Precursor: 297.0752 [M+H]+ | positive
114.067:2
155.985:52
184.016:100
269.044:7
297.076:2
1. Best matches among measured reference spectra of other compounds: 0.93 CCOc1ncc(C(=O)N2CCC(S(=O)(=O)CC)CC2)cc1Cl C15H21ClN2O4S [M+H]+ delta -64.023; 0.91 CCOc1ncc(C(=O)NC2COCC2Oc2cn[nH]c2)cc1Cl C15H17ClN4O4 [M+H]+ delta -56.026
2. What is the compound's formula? C12H13ClN4O3
3. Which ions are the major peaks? 269.044 C10H10ClN4O3+; 184.016 C8H7ClNO2+; 155.985 C6H3ClNO2+
4. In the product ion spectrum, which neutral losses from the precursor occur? C2H4 (ethylene) to 269.044
5. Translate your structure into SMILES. CCOc1ncc(C(=O)NCc2noc(C)n2)cc1Cl
6. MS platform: Bruker timsTOF Pro 2
7. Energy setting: 20 eV
8. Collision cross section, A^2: 170.3
